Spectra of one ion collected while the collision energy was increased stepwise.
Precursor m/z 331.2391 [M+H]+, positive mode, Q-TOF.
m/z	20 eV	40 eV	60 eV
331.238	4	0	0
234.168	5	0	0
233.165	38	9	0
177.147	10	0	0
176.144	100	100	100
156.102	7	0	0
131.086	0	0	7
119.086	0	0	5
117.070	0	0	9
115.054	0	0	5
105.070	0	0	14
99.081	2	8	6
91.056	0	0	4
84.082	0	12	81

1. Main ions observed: 233.165 C14H21N2O+; 176.144 C12H18N+; 105.070 C8H9+; 84.082 C5H10N+
2. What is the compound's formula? C20H30N2O2
3. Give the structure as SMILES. Cc1ccccc1C1CCN(C(=O)CNC(=O)CC(C)(C)C)CC1
4. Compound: 3,3-dimethyl-N-{2-[4-(2-methylphenyl)piperidin-1-yl]-2-oxoethyl}butanamide
